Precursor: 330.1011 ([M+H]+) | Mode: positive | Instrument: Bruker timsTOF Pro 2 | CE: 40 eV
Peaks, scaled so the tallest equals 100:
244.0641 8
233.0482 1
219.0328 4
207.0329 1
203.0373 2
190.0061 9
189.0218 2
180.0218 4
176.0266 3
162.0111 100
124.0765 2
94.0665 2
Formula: C17H16ClN3O2
Smiles: O=C(NC1CN(C(=O)c2ccc3ccc(Cl)cc3n2)C1)C1CC1
